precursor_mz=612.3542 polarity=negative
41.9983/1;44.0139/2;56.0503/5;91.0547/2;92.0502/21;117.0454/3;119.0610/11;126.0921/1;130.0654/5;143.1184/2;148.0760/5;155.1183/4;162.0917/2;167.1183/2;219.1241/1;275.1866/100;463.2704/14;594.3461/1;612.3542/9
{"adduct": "[M-H]-", "candidate_formulas": "C32H51F3N3O3P (-0.9 ppm), C36H47N5O4 (-2.2 ppm), C31H56ClF3NO3P (-3.9 ppm), C31H47N7O6 (+4.4 ppm); 122 CHNOPSFCl formulas within 5 ppm", "formula": "C36H47N5O4", "precursor_ion": "C36H46N5O4-", "fragments": "463.2704 C27H35N4O3-, 275.1866 C15H23N4O-, 155.1183 C8H15N2O-, 148.0760 C9H10NO-, 130.0654 C9H8N-, 119.0610 C7H7N2-, 92.0502 C6H6N-, 56.0503 C3H6N-", "class": "Carboxylic acids and derivatives / Amino acids, peptides, and analogues", "name": "indinavir", "smiles": "C(Cc1ccccc1)(CC(O)CN1CCN(Cc2cccnc2)CC1C(=O)NC(C)(C)C)C(=O)NC1c2ccccc2CC1O", "instrument": "Orbitrap ID-X, MSn scans merged into one pseudo-MS2", "collision_energy": "NCE 20/30/40/60 merged"}
